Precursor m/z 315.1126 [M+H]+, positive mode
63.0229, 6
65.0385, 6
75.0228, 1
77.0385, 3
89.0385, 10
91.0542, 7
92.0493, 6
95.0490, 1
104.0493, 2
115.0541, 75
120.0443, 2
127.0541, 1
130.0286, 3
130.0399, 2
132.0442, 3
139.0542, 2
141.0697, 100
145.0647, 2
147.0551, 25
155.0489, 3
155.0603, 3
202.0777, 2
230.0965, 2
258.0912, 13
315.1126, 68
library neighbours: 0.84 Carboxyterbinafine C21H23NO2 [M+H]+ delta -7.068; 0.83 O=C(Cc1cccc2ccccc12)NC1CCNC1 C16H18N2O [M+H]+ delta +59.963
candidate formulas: C20H14N2O2 (-0.6 ppm), C12H18N4O4S (+1.4 ppm), C12H16ClFN6O (-1.6 ppm), C10H20FN2O6P (+3.3 ppm), C9H16F2N4O6 (+4.9 ppm); 29 CHNOPSFCl formulas within 5 ppm
formula: C20H14N2O2
fragments: 147.0551 C8H7N2O+; 141.0697 C11H9+; 130.0286 C8H4NO+
diagnostic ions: 77.0385 = phenyl
smiles: O=C(Cn1cnc2ccccc2c1=O)c1ccc2ccccc2c1
instrument: Orbitrap ID-X, MSn scans merged into one pseudo-MS2
collision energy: merged NCE 20/40/45/60
